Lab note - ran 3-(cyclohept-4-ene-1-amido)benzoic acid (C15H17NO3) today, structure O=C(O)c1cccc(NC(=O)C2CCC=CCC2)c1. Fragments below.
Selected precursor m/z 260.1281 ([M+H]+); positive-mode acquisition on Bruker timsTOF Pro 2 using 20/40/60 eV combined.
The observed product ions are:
> 30 %:
260.1290 [C15H18NO3+]
5–30 %:
136.0398 [C7H6NO2+], 164.0351 [C8H6NO3+], 95.0858 [C7H11+], 121.0288 [C7H5O2+], 242.1179 [C15H16NO2+], 97.1015 [C7H13+], 65.0390 [C5H5+], 67.0547 [C5H7+]
≤ 5 %:
120.0447 [C7H6NO+], 90.0341 [C6H4N+], 77.0389 [C6H5+], 94.0656 [C6H8N+], 92.0496 [C6H6N+], 93.0702 [C7H9+], 80.0498 [C5H6N+]
